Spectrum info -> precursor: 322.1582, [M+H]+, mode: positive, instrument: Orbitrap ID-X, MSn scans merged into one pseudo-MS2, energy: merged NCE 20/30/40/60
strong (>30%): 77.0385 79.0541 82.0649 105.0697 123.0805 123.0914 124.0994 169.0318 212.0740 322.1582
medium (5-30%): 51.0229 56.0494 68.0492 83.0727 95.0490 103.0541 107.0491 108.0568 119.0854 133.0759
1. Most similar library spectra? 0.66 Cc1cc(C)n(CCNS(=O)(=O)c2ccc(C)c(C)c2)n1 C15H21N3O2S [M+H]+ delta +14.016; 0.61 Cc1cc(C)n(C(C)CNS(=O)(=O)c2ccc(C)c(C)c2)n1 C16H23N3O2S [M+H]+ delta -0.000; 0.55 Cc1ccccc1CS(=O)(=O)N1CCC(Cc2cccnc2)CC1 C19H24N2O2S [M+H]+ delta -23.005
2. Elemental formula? C16H23N3O2S
3. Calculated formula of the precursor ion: C16H24N3O2S+
4. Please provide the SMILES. C(c1c(C)nn(C)c1C)N(C)S(=O)(=O)c1cc(C)ccc1C
